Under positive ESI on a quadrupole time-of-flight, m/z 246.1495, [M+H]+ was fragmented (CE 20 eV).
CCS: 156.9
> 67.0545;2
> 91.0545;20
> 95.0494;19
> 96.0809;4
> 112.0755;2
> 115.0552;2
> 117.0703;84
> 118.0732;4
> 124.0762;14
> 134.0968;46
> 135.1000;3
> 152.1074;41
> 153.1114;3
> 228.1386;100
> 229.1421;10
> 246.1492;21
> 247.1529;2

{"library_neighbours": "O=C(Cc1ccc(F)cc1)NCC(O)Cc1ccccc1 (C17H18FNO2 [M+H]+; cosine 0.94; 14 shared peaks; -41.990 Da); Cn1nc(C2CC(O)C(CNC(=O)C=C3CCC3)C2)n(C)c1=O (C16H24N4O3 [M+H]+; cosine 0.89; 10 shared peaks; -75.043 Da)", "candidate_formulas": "C8H19N7S (-0.2 ppm), C12H20FNO3 (-2.0 ppm), C15H19NO2 (+2.6 ppm), C10H20ClN5 (+6.1 ppm), C10H19F4NO (+7.9 ppm); 6 CHNOPSFCl formulas within 10 ppm", "formula": "C15H19NO2", "diagnostic_ions": "91.0545 = benzyl/tropylium", "name": "N-(3-hydroxy-2-phenylpropyl)cyclopent-3-ene-1-carboxamide", "smiles": "c1ccccc1C(CO)CNC(=O)C1CC=CC1"}
